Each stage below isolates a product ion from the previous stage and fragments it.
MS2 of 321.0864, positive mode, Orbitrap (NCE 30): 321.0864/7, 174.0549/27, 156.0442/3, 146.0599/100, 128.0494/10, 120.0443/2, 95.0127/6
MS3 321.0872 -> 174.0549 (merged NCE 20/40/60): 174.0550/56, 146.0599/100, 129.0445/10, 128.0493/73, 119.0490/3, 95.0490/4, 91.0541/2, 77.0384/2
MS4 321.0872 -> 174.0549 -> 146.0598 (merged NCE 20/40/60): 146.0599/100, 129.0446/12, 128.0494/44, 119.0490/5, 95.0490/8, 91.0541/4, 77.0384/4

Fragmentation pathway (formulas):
C18H13N2O4+ -(C8H5NO2)-> C10H8NO2+ -(CO)-> C9H8NO+
Ionized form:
[M+H]+
What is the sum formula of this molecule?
C18H12N2O4
Structure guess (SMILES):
O=C(OCc1cc(-c2ccco2)on1)c1ccc2ccccc2n1
